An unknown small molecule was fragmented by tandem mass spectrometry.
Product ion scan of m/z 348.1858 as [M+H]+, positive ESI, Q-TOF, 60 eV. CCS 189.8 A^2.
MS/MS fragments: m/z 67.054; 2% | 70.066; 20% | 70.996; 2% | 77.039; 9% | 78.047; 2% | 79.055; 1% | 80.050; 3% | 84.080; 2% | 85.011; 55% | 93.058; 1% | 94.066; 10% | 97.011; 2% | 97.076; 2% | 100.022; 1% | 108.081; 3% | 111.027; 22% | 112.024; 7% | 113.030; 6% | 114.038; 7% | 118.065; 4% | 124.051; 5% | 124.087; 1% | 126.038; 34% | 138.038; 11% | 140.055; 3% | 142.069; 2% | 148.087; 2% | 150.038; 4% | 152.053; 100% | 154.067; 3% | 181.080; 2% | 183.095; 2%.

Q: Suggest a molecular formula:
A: C17H25N5OS
Q: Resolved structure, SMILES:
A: Cc1nc2c(s1)C(N(C)C(=O)Nc1cn(C)nc1C(C)C)CCC2
